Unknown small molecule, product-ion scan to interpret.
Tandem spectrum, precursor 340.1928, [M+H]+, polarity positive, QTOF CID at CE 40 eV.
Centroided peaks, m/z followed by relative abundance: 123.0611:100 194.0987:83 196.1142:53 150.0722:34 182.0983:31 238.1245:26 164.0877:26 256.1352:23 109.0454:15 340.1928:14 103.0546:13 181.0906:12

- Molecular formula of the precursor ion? C18H27FNO4+
- Assign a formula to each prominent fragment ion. 256.1352 C13H19FNO3+; 238.1245 C13H17FNO2+; 196.1142 C11H15FNO+; 194.0987 C11H13FNO+; 182.0983 C10H13FNO+; 164.0877 C10H11FN+; 150.0722 C9H9FN+; 123.0611 C8H8F+
- Are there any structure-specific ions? 109.0454 = fluorobenzyl
- Molecular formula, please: C18H26FNO4
- Name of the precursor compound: 1-[2-(4-fluorophenyl)morpholin-4-yl]-3-(oxan-4-yloxy)propan-2-ol
- Structure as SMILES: OC(COC1CCOCC1)CN1CCOC(c2ccc(F)cc2)C1
